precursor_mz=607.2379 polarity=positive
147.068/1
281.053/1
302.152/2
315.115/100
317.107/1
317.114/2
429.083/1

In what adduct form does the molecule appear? [2M+Na]+
Give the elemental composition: C15H20N2O2S
MS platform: Bruker timsTOF Pro 2
Energy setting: stepped 20/40/60 eV
CCS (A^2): 235.8
